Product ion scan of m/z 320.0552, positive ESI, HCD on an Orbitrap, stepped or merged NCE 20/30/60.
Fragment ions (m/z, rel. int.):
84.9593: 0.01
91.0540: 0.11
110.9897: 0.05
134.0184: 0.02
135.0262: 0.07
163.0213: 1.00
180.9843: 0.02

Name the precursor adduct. [M+H]+
m/z 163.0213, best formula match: C9H7OS+
Which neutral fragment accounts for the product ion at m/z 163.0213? C7H5F2NO
Elemental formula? C16H11F2NO2S
Candidate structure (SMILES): c1sccc1-c1ccc(CNC(=O)c2c(F)cccc2F)o1
